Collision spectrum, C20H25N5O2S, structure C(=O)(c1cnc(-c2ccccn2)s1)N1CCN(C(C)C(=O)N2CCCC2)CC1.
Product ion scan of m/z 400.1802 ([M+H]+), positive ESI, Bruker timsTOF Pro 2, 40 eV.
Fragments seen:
large	189.012,301.113
medium	161.017,232.054,258.070
CCS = 206.0
